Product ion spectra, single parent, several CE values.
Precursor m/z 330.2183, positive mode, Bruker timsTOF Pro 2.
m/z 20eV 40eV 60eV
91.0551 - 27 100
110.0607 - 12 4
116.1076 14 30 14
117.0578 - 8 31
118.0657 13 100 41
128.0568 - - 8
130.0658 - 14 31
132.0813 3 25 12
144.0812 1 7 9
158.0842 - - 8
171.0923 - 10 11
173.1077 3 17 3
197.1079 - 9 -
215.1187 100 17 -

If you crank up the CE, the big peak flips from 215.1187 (C13H15N2O+) to 91.0551 (C7H7+).
Q: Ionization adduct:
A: [M+H]+
Q: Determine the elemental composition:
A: C19H27N3O2
Q: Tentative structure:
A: Cc1noc(C)c1CNc1ccccc1CN1CCC(CO)CC1
